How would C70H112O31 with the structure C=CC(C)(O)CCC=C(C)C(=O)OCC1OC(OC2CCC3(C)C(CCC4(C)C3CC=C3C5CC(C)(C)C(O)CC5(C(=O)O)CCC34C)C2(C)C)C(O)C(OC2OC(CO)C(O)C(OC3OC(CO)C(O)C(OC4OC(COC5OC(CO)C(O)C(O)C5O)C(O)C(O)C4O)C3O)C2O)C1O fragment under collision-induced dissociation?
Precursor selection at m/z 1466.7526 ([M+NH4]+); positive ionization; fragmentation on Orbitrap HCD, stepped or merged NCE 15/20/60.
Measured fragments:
79.054 12 C6H7+
93.070 28
121.101 25 C9H13+
149.096 25 C10H13O+
167.107 42 C10H15O2+
293.138 12
311.149 100
325.114 13 C12H21O10+
473.202 56
